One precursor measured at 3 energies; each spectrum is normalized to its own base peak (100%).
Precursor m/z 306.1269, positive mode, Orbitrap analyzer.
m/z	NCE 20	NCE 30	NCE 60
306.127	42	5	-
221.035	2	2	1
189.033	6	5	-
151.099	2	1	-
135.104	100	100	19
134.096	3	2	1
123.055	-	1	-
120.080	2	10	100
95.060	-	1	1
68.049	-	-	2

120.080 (C8H10N+) becomes the base peak at high energy, while 135.104 (C9H13N+) holds that role at low energy.
What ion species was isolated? [M+H]+. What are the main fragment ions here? 135.104 C9H13N+; 120.080 C8H10N+. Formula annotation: C15H19N3O2S. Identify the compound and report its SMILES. CCc1cccc(C)c1NS(=O)(=O)c1cnc2n1CCC2.
